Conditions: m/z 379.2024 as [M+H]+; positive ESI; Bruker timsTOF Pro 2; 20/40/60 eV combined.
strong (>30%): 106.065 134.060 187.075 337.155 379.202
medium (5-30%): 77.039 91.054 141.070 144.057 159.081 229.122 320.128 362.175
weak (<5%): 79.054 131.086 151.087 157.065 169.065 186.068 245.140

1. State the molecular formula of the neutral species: C23H26N2O3
2. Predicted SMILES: CC(C)c1ccc2c(c1)C1(CCO2)CC1C(=O)NCc1ccc(C(N)=O)cc1
